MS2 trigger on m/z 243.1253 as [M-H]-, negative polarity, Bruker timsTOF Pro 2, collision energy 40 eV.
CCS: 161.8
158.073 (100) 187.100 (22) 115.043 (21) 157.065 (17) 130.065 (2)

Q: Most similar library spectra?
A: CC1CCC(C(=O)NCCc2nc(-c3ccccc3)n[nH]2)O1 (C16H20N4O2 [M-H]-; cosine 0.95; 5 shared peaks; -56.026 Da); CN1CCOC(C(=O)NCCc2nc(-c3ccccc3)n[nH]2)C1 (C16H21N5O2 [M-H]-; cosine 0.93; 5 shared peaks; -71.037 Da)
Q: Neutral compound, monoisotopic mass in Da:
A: 244.1324
Q: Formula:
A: C13H16N4O
Q: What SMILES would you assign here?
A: CCC(=O)NCCc1nc(-c2ccccc2)n[nH]1
Q: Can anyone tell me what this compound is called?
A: N-[2-(3-phenyl-1H-1,2,4-triazol-5-yl)ethyl]propanamide
